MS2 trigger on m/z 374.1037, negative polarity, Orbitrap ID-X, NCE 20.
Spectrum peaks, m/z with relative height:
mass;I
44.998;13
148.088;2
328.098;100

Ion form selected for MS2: [M+HCOO]-
Molecular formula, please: C14H15N7OS
For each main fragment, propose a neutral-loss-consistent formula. 328.098 C14H14N7OS-
SMILES: Cc1cc(-c2nn3c(-c4cc(CC(C)C)[nH]n4)nnc3s2)no1
